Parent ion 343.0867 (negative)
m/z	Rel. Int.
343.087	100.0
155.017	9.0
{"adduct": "[M-H]-", "neutral_mass": "344.0943", "formula": "C16H16N4O3S", "precursor_ion": "C16H15N4O3S-", "smiles": "Cc1ccc(S(=O)(=O)Nc2cccc(-n3cn[nH]c3=O)c2C)cc1", "instrument": "Orbitrap ID-X", "collision_energy": "NCE 20"}
